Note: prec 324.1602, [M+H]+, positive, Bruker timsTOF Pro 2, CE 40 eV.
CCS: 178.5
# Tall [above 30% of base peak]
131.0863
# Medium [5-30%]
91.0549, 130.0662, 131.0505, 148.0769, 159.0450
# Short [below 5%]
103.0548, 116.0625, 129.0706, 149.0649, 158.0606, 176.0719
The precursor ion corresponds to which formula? C20H22NO3+. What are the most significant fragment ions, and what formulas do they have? 159.0450 C10H7O2+; 148.0769 C9H10NO+; 131.0863 C10H11+; 131.0505 C9H7O+; 130.0662 C9H8N+; 129.0706 C10H9+; 103.0548 C8H7+; 91.0549 C7H7+. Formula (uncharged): C20H21NO3. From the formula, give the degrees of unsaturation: 11. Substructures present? carboxylic acid; amide; benzene ring. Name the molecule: 2-{2-[(2-methyl-2,3-dihydro-1H-inden-1-yl)carbamoyl]ethyl}benzoic acid. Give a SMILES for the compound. CC1Cc2ccccc2C1NC(=O)CCc1ccccc1C(=O)O.
